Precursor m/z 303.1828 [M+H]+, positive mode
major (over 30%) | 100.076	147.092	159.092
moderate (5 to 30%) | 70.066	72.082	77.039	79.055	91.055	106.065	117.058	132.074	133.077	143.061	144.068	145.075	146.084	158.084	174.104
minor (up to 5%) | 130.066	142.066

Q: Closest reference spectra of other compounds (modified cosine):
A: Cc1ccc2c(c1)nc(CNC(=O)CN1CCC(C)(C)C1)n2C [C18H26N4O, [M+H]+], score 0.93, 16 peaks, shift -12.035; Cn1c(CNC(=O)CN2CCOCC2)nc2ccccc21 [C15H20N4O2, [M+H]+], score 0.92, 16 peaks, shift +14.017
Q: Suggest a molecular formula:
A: C16H22N4O2
Q: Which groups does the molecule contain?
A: amide; tertiary amine; benzene ring; morpholine; imidazole
Q: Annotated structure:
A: O1CCN(CC(=O)NCc2nc3cc(C)ccc3n2C)CC1
Q: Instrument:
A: Bruker timsTOF Pro 2
Q: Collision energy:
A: 60 eV
